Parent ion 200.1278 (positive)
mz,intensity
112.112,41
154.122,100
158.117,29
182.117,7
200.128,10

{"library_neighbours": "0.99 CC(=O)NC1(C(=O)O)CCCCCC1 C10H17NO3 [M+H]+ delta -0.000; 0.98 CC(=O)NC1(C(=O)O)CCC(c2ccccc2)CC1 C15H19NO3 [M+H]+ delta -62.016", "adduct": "[M+H]+", "candidate_formulas": "C10H17NO3 (-1.6 ppm)", "formula": "C10H17NO3", "fragments": "182.117 C10H16NO2+; 158.117 C8H16NO2+; 154.122 C9H16NO+; 112.112 C7H14N+", "smiles": "CC(=O)NC1(C(=O)O)CCC(C)CC1", "instrument": "Orbitrap ID-X", "collision_energy": "15% (normalized)"}
